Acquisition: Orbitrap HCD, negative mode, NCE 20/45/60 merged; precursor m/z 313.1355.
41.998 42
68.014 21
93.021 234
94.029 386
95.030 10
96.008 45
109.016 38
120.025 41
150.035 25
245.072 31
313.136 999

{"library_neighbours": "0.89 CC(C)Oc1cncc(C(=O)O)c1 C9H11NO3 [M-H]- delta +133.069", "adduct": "[M-H]-", "candidate_formulas": "C18H19FN2O2 (-0.9 ppm), C10H21ClF2N6O (-1.8 ppm), C9H22N4O8 (-3.1 ppm); 22 CHNOPSFCl formulas within 5 ppm", "formula": "C18H19FN2O2", "smiles": "O=C(NCc1ccc(F)cc1)c1ccnc(OC2CCCC2)c1"}
